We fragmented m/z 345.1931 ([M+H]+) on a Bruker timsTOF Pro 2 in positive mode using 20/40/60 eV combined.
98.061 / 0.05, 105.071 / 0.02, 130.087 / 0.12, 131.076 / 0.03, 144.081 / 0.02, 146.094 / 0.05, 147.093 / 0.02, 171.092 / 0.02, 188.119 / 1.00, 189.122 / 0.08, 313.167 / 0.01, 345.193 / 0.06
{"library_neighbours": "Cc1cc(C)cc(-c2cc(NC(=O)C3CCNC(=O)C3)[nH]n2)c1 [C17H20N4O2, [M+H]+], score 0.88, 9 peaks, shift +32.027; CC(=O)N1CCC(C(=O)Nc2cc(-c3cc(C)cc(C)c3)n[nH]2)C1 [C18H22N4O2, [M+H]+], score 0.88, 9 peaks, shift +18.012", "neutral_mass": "344.1848", "candidate_formulas": "C16H29N2O4P (-1.9 ppm), C18H24N4O3 (+2.9 ppm), C11H29FN6OS2 (+8.7 ppm); 42 CHNOPSFCl formulas within 10 ppm", "formula": "C18H24N4O3", "groups": "amide; methoxy; carbamate; benzene ring; pyrazole", "smiles": "COC(=O)NC(C(=O)Nc1cc(-c2cc(C)cc(C)c2)n[nH]1)C(C)C"}
